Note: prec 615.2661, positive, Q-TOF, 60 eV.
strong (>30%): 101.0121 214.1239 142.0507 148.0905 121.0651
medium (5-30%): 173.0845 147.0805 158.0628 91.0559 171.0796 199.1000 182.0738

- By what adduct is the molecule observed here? [2M+Na]+
- Candidate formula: C15H16N6O
- Which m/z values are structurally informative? 91.0559 = benzyl/tropylium
- Known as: N-cyclopropyl-N-[(2-methoxyphenyl)methyl]-[1,2,3,4]tetrazolo[1,5-b]pyridazin-6-amine
- Structure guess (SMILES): COc1ccccc1CN(c1ccc2nnnn2n1)C1CC1
